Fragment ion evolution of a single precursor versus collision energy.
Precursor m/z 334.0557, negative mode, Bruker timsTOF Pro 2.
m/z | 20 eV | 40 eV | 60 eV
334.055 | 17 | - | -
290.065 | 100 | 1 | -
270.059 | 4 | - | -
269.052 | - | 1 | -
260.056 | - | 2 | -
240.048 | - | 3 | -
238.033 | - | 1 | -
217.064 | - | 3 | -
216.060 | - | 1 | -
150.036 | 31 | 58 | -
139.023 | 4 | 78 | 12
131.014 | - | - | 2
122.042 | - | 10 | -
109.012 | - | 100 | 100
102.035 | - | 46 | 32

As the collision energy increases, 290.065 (C15H13FNO2S-) gives way to 109.012 (C6H5S-) as the dominant ion.
{"adduct": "[M-H]-", "fragments": "290.065 C15H13FNO2S-, 150.036 C8H5FNO-, 139.023 C7H7OS-, 109.012 C6H5S-, 102.035 C7H4N-", "formula": "C16H14FNO4S", "smiles": "C1Cc2sc(C(=O)Nc3ccc(CC(=O)O)c(F)c3)cc2CO1"}
